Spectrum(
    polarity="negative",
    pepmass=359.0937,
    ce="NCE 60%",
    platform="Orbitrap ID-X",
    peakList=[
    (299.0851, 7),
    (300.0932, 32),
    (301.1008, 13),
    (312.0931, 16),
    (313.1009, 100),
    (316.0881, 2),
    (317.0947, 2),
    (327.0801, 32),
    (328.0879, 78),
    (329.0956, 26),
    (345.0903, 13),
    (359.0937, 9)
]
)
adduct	[M-H]-
neutral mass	360.1023
formula	C20H13FN4O2
precursor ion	C20H12FN4O2-
fragments	329.0956 C20H12FN3O-, 328.0879 C20H11FN3O-, 327.0801 C20H10FN3O-, 313.1009 C20H12FN3-, 312.0931 C20H11FN3-
class	Azoles / Imidazoles
smiles	c1cc(-c2nc(-c3ccc(F)cc3)c(-c3ccncc3)[nH]2)ccc1[N+](=O)[O-]
